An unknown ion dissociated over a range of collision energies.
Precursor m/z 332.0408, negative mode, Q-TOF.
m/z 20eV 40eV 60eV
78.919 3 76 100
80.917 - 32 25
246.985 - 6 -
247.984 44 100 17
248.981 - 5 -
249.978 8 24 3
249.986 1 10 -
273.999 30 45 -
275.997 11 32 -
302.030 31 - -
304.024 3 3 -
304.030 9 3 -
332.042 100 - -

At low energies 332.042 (C15H15BrN3O-) dominates the spectrum; 78.919 (Br-) does so at high energies.
adduct: [M-H]-
fragments: 302.030 C14H13BrN3-, 273.999 C12H9BrN3-, 247.984 C10H7BrN3-, 78.919 Br-
formula: C15H16BrN3O
smiles: OCC1CC(Nc2ccnc(-c3ccc(Br)cc3)n2)C1
